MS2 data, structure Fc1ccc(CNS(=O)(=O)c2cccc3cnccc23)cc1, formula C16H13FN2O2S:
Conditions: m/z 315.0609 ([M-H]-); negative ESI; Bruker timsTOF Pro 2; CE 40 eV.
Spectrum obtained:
over 30% at m/z 95.030 [C6H4F-] / 128.051 [C9H6N-].
5 to 30% at m/z 64.970 [HO2S-] / 130.066 [C9H8N-] / 141.047 / 144.046 / 147.015 [C8H5NS-] / 155.061 / 175.009 [C9H5NOS-] / 192.012 [C9H6NO2S-].
up to 5% at m/z 251.099 / 315.061 [C16H12FN2O2S-].
CCS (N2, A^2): 168.3
